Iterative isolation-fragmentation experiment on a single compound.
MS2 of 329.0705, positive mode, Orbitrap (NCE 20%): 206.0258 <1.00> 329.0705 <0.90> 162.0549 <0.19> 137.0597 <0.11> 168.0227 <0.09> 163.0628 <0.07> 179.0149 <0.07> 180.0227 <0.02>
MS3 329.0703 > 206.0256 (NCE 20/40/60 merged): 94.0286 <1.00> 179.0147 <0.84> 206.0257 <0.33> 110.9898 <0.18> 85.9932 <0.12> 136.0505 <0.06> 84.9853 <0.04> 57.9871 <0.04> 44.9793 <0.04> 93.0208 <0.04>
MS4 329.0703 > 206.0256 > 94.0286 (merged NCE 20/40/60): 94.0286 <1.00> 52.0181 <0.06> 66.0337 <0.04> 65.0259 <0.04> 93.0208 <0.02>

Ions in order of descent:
C15H13N4O3S+ -(C7H7O2)-> C8H6N4OS+
adduct	[M+H]+
formula	C15H12N4O3S
smiles	COc1cccc(OCc2nn3c(-c4ccco4)nnc3s2)c1
